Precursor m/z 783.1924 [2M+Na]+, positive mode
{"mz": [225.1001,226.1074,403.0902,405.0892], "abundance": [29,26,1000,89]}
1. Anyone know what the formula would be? C18H18F2N2O3S
2. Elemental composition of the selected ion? C36H36F4N4NaO6S2+
3. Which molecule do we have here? 2,4-difluoro-N-[2-(piperidine-1-carbonyl)phenyl]benzene-1-sulfonamide
4. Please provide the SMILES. O=C(c1ccccc1NS(=O)(=O)c1ccc(F)cc1F)N1CCCCC1
5. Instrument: Bruker timsTOF Pro 2
6. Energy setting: 20/40/60 eV combined
7. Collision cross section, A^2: 266.8
